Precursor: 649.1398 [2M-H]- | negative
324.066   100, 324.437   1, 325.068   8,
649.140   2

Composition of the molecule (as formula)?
C13H15N3O5S
Instrument:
Bruker timsTOF Pro 2
Energy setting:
20 eV
CCS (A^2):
224.2
